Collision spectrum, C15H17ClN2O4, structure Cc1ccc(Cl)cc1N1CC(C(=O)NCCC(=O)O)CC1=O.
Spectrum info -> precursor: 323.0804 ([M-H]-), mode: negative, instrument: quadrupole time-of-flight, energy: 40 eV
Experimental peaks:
70.0305 : 0.03
98.0252 : 1.00
110.0250 : 0.21
140.0276 : 0.10
Collision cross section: 182.0
